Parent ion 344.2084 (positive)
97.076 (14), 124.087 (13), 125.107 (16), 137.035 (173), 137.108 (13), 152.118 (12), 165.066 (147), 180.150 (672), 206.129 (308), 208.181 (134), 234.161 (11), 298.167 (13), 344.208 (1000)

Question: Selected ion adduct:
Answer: [M+H]+
Question: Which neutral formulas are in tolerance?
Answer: C10H27ClFN9O (0.0 ppm), C18H25N5O2 (+0.9 ppm), C17H30ClN3O2 (-4.5 ppm); 15 CHNOPSFCl formulas within 5 ppm
Question: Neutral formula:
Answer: C18H25N5O2
Question: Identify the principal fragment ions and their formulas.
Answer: 206.129 C11H16N3O+; 180.150 C10H18N3+; 165.066 C8H9N2O2+; 137.035 C6H5N2O2+
Question: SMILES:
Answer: CCOc1ncccc1NC(=O)N1CCn2nc(C(C)(C)C)cc2C1
Question: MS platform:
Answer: Orbitrap ID-X
Question: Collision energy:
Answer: NCE 20
